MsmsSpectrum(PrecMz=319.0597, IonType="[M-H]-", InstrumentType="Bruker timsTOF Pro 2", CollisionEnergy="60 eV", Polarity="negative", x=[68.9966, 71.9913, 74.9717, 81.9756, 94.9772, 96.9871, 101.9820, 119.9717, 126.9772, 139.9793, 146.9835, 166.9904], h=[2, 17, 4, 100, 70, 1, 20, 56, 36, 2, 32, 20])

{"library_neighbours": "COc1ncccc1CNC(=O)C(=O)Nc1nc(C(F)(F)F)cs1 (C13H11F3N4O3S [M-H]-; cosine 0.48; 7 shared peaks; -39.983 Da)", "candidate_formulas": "C10H11F3N6OS (+0.8 ppm), C10H9ClN10O (+6.4 ppm), C13H18FO4PS (+7.0 ppm); 89 CHNOPSFCl formulas within 10 ppm", "formula": "C10H11F3N6OS", "fragments": "166.9904 C4H2F3N2S-, 146.9835 C4HF2N2S-, 126.9772 C4FN2S-, 81.9756 C3NS-", "smiles": "Cc1nnc(CNC(=O)Nc2nc(C(F)(F)F)cs2)n1C"}
